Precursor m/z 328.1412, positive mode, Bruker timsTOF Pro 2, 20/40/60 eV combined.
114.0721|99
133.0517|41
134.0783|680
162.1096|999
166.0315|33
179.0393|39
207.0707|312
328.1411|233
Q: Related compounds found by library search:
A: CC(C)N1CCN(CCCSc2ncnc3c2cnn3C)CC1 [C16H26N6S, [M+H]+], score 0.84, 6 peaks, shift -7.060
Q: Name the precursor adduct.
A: [M+H]+
Q: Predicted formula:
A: C14H19F2N5S
Q: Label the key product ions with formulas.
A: 207.0707 C9H11N4S+, 162.1096 C8H14F2N+, 134.0783 C6H10F2N+
Q: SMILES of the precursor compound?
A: Cn1ncc2c(SCCCN3CCC(F)(F)CC3)ncnc21
